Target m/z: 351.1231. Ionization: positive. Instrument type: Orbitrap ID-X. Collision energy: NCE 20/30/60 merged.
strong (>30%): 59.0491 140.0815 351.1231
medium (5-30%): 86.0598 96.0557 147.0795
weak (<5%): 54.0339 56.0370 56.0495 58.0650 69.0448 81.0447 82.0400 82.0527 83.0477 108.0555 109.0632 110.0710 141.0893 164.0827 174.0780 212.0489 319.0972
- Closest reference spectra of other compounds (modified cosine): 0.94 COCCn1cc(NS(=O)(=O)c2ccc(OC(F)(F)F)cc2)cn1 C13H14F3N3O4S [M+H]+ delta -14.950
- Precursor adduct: [M+H]+
- Neutral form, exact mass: 350.1161
- Anyone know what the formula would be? C14H18N6O3S
- Annotated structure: n1cc(S(=O)(=O)Nc2cnn(CCOC)c2)cc2c(C)nn(C)c12
